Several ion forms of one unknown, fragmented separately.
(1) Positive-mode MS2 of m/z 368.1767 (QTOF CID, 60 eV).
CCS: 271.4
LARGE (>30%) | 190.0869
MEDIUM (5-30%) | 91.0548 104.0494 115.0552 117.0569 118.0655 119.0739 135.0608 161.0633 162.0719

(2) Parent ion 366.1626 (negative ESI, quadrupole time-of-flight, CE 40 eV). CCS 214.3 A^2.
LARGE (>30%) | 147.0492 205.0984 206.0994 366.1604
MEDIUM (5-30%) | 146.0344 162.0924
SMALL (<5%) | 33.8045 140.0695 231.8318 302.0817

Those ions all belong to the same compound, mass 367.1694 from 368.1767 as [M+H]+, 367.1699 from 366.1626 as [M-H]-.
Q: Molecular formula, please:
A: C21H22FN3O2
Q: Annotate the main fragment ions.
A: from the [M-H]- precursor, 205.0984 C11H13N2O2-, 162.0924 C10H12NO-, 147.0492 C9H6FN-
Q: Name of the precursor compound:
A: N-[2-(6-fluoro-1H-indol-3-yl)ethyl]-4-(morpholin-4-yl)benzamide
Q: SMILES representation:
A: c1cc(N2CCOCC2)ccc1C(=O)NCCc1c[nH]c2cc(F)ccc12
